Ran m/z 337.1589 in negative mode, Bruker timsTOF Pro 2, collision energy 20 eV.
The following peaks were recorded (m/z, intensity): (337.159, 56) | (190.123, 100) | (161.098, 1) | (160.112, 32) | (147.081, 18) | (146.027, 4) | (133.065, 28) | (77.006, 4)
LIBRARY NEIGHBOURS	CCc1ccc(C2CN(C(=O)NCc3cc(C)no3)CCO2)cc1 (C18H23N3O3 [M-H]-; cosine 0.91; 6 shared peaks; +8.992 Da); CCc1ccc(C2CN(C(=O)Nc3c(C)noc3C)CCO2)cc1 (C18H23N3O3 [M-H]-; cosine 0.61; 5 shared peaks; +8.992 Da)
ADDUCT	[M-H]-
NEUTRAL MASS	338.1664
FORMULA	C17H26N2O3S
FRAGMENTS	190.123 C12H16NO-, 160.112 C11H14N-, 147.081 C10H11O-, 146.027 C5H8NO2S-, 133.065 C9H9O-, 77.006 C2H5OS-
SMILES	CCc1ccc(C2CN(C(=O)NC(C)CS(C)=O)CCO2)cc1
